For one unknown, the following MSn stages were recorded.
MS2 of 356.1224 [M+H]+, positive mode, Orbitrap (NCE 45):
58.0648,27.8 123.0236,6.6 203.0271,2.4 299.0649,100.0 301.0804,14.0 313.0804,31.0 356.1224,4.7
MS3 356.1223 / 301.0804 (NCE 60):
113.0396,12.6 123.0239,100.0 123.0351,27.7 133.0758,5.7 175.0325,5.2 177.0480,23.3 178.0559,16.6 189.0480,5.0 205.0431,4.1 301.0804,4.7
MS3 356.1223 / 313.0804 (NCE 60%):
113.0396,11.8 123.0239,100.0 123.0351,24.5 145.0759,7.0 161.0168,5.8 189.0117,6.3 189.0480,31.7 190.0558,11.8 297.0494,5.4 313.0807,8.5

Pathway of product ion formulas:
C19H19FN3OS+, minus C3H5N gives C16H14FN2OS+
C19H19FN3OS+, minus C2H5N gives C17H14FN2OS+
Q: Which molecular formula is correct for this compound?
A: C19H18FN3OS
Q: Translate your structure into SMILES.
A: CCN1CCc2nc3sc(C(=O)c4ccc(F)cc4)c(N)c3cc2C1
Q: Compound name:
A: (3-amino-6-ethyl-5,6,7,8-tetrahydrothieno[2,3-b][1,6]naphthyridin-2-yl)(4-fluorophenyl)methanone
